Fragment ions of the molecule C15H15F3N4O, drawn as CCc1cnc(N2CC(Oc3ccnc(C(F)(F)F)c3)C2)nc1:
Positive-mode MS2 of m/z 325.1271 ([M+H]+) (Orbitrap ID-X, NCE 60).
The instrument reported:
136.087  100 <C7H10N3+>, 125.071  25, 162.103  17 <C9H12N3+>, 148.087  15 <C8H10N3+>, 147.079  14 <C8H9N3+>, 182.041  8 <C9H6F2NO+>, 121.063  7 <C6H7N3+>, 124.087  5 <C6H10N3+>, 109.076  4 <C6H9N2+>, 80.049  3 <C5H6N+>, 94.065  3 <C6H8N+>, 124.039  2, 176.032  2 <C7H5F3NO+>, 200.052  2
